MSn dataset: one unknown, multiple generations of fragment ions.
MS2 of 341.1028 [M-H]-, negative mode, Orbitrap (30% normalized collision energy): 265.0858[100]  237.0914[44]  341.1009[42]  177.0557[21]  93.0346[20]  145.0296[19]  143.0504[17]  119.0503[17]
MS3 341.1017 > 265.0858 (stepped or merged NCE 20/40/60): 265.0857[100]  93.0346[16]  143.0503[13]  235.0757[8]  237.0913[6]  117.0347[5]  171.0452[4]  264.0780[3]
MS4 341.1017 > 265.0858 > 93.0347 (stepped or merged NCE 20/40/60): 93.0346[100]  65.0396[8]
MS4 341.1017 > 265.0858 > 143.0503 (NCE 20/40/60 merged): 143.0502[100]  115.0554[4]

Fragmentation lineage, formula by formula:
C19H17O6- -(C2H4O3)-> C17H13O3- -(C11H8O2)-> C6H5O-
C19H17O6- -(C2H4O3)-> C17H13O3- -(C7H6O2)-> C10H7O-
formula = C19H18O6
smiles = c1cc(O)ccc1C1C(C(=O)O)C(c2ccc(O)cc2)C1C(=O)OC
